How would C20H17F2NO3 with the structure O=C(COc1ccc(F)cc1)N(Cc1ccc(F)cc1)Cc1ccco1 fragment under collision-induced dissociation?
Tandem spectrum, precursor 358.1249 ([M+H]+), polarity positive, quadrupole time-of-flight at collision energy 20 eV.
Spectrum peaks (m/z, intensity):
strong (>30%): 109.0451 [C7H6F+] 81.0336 [C5H5O+]
medium (5-30%): 358.1247 [C20H18F2NO3+] 290.0988 [C16H14F2NO2+]
weak (<5%): 262.1044 [C15H14F2NO+]
CCS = 183.6
